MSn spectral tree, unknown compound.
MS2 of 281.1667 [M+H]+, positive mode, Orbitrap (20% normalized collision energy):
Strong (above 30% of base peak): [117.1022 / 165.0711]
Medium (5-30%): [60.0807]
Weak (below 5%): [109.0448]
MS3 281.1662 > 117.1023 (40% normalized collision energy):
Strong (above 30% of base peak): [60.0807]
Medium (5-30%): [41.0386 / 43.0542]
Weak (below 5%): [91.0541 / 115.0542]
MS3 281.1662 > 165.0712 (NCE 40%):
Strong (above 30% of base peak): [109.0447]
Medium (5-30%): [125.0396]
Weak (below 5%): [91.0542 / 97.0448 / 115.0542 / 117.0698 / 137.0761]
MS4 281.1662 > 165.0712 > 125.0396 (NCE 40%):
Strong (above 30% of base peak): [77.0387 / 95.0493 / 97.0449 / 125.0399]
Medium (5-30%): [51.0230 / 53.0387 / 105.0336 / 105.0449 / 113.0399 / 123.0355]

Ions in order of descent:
C15H22FN2O2+ -(C10H9FO)-> C5H13N2O+
C15H22FN2O2+ -(C5H12N2O)-> C10H10FO+ -(C3H4)-> C7H6FO+
Formula	C15H21FN2O2
Smiles	CC(C)NC(=O)CNC1CCCOc2ccc(F)cc21
